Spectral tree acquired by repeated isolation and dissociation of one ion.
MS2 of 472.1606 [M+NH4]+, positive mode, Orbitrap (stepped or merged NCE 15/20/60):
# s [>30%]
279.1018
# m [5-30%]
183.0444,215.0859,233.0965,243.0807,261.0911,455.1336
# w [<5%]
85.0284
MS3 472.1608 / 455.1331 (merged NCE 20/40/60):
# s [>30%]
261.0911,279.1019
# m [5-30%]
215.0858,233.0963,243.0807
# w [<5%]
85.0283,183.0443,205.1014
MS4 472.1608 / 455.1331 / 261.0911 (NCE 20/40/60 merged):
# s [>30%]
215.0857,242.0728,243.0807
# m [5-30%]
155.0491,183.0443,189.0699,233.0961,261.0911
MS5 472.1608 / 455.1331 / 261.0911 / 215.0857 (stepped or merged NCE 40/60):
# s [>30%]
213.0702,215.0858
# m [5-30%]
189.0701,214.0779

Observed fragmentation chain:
C24H26NO9+, minus H3N gives C24H23O9+, minus C6H10O7 gives C18H13O2+, minus CH2O2 gives C17H11+
Question: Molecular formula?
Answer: C24H22O9
Question: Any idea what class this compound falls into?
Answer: Benzene and substituted derivatives / Terphenyls
Question: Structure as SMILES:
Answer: O=C(O)C1OC(Oc2c(-c3ccccc3)cc(O)c(-c3ccccc3)c2O)C(O)C(O)C1O
Question: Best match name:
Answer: Echoside C
